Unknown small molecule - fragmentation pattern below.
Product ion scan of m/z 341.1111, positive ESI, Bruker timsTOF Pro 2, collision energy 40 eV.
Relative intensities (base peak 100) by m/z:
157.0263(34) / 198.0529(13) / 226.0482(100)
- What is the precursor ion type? [M+H]+
- From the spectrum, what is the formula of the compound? C16H15F3N2O3
- Write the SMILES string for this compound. Cn1c(C(=O)N(CC(=O)O)C2CC2)cc2cc(C(F)(F)F)ccc21
